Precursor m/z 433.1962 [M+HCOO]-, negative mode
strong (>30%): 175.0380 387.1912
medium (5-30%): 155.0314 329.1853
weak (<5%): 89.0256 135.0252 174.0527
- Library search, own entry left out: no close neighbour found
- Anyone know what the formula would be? C19H27F3N2O3
- Major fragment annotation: 387.1912 C19H26F3N2O3-; 329.1853 C17H24F3N2O-; 175.0380 C8H6F3O-; 174.0527 C8H7F3N-; 155.0314 C8H5F2O-
- Molecular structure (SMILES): C1(CNC(=O)COc2ccc(C(F)(F)F)cc2C)CN(CC(C)C)CCO1
- Instrument: Bruker timsTOF Pro 2
- Collision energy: stepped 20/40/60 eV
- CCS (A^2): 200.5
